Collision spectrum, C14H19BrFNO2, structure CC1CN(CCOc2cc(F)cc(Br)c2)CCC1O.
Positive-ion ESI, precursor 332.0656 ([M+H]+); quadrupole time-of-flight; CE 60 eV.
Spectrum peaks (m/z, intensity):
BIG PEAKS (above 30% of base peak): 82.0662 [C5H8N+], 96.0816 [C6H10N+], 109.0458 [C7H6F+], 110.0977 [C7H12N+]. MID-SIZE PEAKS (5-30%): 94.0660, 137.0406 [C8H6FO+], 138.0488 [C8H7FO+]. SMALL PEAKS (below 5%): 68.0500 [C4H6N+], 80.0496 [C5H6N+], 81.0587 [C5H7N+], 90.0464, 93.0704 [C7H9+], 98.0971 [C6H12N+], 118.0419, 124.1117 [C8H14N+].
